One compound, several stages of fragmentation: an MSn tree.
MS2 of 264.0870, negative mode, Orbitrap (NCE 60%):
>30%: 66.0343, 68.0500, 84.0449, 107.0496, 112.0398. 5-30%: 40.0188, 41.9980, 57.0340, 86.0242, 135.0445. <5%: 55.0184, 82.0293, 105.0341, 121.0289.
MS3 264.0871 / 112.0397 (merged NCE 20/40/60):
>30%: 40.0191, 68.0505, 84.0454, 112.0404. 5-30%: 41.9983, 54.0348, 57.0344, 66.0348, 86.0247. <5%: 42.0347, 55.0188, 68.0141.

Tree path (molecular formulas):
C13H14NO5-, minus C8H8O3 gives C5H6NO2-
ADDUCT: [M-H]-
FORMULA: C13H15NO5
SMILES: O=C(O)C1COCCN1C(=O)OCc1ccccc1
